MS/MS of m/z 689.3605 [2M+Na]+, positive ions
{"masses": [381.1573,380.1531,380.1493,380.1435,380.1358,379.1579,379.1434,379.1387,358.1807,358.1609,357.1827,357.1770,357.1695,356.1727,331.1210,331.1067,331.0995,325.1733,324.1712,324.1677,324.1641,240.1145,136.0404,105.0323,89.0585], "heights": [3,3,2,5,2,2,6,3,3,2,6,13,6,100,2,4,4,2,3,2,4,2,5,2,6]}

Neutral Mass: 333.1853
Formula: C18H24FN3O2
Smiles: O=C1CN(C(=O)NCC2(c3ccc(F)cc3)CCCCC2)CCN1
Instrument: Bruker timsTOF Pro 2
Collision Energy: 60 eV
Ccs: 255.6
